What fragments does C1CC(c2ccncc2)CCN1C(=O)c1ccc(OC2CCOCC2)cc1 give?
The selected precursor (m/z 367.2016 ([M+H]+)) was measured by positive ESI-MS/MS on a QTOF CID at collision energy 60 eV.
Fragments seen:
65.039 3 C5H5+
80.050 2 C5H6N+
93.034 24 C6H5O+
120.081 10 C8H10N+
121.029 100 C7H5O2+
